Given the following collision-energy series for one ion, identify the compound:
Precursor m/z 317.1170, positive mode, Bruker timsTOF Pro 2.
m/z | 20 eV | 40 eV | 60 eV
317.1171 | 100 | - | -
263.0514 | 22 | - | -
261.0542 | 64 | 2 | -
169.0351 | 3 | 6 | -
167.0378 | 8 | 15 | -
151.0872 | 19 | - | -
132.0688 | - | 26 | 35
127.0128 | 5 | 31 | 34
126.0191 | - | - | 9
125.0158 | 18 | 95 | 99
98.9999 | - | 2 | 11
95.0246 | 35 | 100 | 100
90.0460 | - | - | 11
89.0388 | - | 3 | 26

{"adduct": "[M+H]+", "fragments": "261.0542 C12H10ClN4O+; 167.0378 C8H8ClN2+; 132.0688 C8H8N2+; 125.0158 C7H6Cl+; 89.0388 C7H5+", "formula": "C16H17ClN4O", "smiles": "CC(C)(C)n1cc(-c2nc(Cc3ccccc3Cl)no2)cn1"}
